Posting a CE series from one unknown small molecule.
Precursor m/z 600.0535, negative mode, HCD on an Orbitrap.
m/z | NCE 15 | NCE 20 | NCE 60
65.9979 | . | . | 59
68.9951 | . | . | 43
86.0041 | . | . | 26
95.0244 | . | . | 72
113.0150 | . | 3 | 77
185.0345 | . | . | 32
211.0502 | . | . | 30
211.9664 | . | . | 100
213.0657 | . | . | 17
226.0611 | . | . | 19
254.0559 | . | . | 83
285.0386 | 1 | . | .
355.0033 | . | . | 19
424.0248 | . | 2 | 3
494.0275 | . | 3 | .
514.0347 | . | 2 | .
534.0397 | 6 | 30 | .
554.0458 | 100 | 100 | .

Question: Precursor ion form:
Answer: [M+HCOO]-
Question: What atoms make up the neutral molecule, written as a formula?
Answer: C22H17Cl2F6N3O3
Question: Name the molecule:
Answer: Fluralaner
Question: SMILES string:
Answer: Cc1cc(C2=NOC(c3cc(Cl)cc(Cl)c3)(C(F)(F)F)C2)ccc1C(=O)NCC(=O)NCC(F)(F)F
